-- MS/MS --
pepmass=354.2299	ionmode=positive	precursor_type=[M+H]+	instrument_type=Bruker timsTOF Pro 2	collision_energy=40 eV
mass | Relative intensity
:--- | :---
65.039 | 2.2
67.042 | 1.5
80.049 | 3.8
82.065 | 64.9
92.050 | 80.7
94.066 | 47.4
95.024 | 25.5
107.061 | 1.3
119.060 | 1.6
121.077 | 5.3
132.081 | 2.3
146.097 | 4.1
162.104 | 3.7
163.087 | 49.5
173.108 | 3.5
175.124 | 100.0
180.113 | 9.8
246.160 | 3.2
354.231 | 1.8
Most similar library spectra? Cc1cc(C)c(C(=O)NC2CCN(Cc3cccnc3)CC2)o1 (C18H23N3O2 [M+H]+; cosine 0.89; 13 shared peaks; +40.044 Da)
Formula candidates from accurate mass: C16H35NO5S (-2.7 ppm), C20H27N5O (+3.0 ppm), C16H32FNO6 (+3.6 ppm), C12H31N7O3S (+4.9 ppm); 22 CHNOPSFCl formulas within 10 ppm
Molecular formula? C20H27N5O
Identify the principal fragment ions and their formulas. 180.113 C9H14N3O+; 175.124 C11H15N2+; 163.087 C9H11N2O+; 121.077 C7H9N2+; 95.024 C4H3N2O+; 94.066 C6H8N+; 92.050 C6H6N+; 82.065 C5H8N+
Structural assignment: O=C(NC1CCN(Cc2cccnc2)CC1)c1ccn(C2CCCC2)n1
